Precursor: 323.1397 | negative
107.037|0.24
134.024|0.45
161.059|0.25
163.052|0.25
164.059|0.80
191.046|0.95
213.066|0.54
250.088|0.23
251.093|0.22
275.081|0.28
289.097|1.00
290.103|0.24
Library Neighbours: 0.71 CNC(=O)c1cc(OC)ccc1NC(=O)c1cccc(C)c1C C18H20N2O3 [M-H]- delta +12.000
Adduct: [M-H]-
Neutral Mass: 324.1474
Formula: C19H20N2O3
Precursor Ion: C19H19N2O3-
Fragments: 289.097 C18H13N2O2-, 275.081 C17H11N2O2-, 213.066 C12H9N2O2-, 191.046 C9H7N2O3-, 164.059 C8H8N2O2-
Smiles: CNC(=O)c1cc(OC)ccc1NC(=O)C1CC1c1ccccc1
Instrument: Bruker timsTOF Pro 2
Collision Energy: 40 eV
Ccs: 196.0
